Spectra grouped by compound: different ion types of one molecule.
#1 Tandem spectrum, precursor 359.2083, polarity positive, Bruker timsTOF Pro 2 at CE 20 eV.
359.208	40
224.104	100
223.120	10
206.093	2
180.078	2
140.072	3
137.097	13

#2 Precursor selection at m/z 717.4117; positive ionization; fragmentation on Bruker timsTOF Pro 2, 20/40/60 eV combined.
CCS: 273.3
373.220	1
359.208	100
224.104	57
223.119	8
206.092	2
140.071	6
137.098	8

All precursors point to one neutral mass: 358.2010 from 359.2083 as [M+H]+; 358.2022 from 717.4117 as [2M+H]+.
1. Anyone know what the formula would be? C19H26N4O3
2. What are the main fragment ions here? from the [2M+H]+ precursor, 359.208 C19H27N4O3+; 223.119 C10H15N4O2+; 137.098 C9H13O+
3. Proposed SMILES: CC1CCC(=CC(=O)N2CC(N3CC(c4nc(C)no4)CC3=O)C2)CC1
4. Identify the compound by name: 4-(3-methyl-1,2,4-oxadiazol-5-yl)-1-{1-[2-(4-methylcyclohexylidene)acetyl]azetidin-3-yl}pyrrolidin-2-one
